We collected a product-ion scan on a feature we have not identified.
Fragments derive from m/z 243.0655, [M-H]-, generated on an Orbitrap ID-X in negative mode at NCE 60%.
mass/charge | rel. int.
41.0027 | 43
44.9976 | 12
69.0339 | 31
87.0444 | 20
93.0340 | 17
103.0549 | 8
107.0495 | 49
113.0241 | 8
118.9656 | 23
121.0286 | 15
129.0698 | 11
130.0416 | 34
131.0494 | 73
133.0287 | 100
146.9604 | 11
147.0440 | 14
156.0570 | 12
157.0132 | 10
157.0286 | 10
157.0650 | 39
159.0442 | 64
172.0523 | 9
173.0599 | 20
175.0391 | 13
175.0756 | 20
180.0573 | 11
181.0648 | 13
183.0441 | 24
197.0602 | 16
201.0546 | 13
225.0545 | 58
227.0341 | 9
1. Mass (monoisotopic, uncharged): 244.0736
2. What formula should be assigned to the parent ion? C14H11O4-
3. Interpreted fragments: 225.0545 C14H9O3-; 197.0602 C13H9O2-; 181.0648 C13H9O-; 180.0573 C13H8O-; 133.0287 C8H5O2-; 107.0495 C7H7O-; 103.0549 C8H7-; 93.0340 C6H5O-
4. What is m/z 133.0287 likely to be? C8H5O2-
5. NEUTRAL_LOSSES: H2O (water) to 225.0545
6. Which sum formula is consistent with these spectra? C14H12O4
7. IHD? 9
8. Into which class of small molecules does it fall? Phenylpropanoids and polyketides / Stilbenes
9. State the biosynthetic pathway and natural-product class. Shikimates and Phenylpropanoids; Stilbenoids; Monomeric stilbenes
10. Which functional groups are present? phenol, benzene ring
11. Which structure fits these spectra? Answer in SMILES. Oc1cc(O)cc(C=Cc2c(O)cccc2O)c1
12. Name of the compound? Gnetol
